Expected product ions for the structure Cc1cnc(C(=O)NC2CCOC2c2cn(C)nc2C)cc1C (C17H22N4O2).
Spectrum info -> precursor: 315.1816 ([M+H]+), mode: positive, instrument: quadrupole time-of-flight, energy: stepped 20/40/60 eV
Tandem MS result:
intense, >30% | 106.066 297.172 219.114
moderate, 5-30% | 164.119 109.077 315.182 134.061 77.039 79.055 279.162 244.145 147.093 201.103 135.092 285.172 137.072
faint, <5% | 124.076 151.088 123.092
CCS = 183.1
